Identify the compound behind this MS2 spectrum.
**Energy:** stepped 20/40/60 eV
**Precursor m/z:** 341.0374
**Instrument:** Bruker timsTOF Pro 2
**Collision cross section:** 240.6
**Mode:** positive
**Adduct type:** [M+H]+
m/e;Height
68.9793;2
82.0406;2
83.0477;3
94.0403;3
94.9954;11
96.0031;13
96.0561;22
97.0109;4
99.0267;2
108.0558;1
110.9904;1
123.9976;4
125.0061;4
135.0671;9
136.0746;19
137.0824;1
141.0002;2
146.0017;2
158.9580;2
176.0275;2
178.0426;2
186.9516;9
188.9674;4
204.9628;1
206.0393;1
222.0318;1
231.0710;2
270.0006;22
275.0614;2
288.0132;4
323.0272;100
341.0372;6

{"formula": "C12H12N4O4S2", "smiles": "Cc1sc(C(=O)O)cc1S(=O)(=O)Nc1ccn(CCC#N)n1"}
